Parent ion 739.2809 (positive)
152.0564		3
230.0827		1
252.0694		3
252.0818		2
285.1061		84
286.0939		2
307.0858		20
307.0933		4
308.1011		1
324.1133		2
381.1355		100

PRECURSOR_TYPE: [2M+Na]+
Which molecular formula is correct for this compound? C18H22N4O2S
Peak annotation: 381.1355 C18H22N4NaO2S+
In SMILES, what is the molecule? CNC(=O)NC(=O)C(C)Sc1nc2c(n1-c1ccccc1)CCCC2
Which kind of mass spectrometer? Bruker timsTOF Pro 2
Collision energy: 20/40/60 eV combined
Collision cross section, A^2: 280.4
